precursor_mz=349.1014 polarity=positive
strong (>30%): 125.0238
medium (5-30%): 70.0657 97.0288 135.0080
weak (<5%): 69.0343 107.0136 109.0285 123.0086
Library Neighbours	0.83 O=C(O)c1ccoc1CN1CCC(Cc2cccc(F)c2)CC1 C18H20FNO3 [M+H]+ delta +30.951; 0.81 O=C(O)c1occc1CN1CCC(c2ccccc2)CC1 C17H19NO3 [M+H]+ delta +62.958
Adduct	[M+H]+
Neutral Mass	348.0933
Formula	C14H15F3N2O5
Smiles	O=C(O)Cc1occc1C(=O)N1CCCC1C(=O)NCC(F)(F)F
Instrument	Bruker timsTOF Pro 2
Collision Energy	60 eV
